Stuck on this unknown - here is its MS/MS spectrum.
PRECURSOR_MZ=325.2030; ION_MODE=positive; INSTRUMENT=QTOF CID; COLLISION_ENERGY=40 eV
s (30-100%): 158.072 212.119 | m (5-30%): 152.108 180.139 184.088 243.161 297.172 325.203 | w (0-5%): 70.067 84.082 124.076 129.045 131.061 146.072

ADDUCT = [M+H]+
FORMULA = C19H24N4O
GROUPS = amide; benzene ring; piperidine; pyrimidine
SMILES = CN(C(=O)C1CCC1)C1CCN(c2ncnc3ccccc23)CC1
